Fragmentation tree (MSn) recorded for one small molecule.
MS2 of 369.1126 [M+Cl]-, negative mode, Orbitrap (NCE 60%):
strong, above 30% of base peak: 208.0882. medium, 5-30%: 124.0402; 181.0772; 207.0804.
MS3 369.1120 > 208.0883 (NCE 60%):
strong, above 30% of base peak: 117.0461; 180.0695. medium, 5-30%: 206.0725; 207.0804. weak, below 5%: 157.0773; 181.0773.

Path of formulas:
C19H18ClN4O2- -(C6H8ClNO2)-> C13H10N3-
FORMULA: C19H18N4O2
SMILES: O=C(CNC(=O)C1CC1)Nc1ccc(-n2cnc3ccccc32)cc1
